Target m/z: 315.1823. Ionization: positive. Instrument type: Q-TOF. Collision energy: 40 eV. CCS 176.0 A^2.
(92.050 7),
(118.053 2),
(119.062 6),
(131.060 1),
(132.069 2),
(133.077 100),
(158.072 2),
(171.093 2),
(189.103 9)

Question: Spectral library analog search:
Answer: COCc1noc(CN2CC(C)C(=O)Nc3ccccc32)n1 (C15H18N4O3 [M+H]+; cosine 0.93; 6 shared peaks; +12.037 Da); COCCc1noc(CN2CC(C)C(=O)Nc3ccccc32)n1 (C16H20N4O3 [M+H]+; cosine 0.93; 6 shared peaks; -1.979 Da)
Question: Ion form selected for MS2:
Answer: [M+H]+
Question: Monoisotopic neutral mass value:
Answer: 314.1743
Question: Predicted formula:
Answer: C17H22N4O2
Question: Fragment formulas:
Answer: 189.103 C11H13N2O+, 133.077 C8H9N2+, 119.062 C7H7N2+, 92.050 C6H6N+
Question: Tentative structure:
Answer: N1C(=O)C(C)CN(Cc2noc(C(C)(C)C)n2)c2ccccc21
